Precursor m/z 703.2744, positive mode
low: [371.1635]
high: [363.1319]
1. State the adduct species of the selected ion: [2M+Na]+
2. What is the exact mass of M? 340.1423
3. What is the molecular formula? C19H20N2O4
4. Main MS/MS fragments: 363.1319 C19H20N2NaO4+
5. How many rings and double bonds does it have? 11
6. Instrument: Bruker timsTOF Pro 2
7. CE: 20 eV
8. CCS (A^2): 252.6
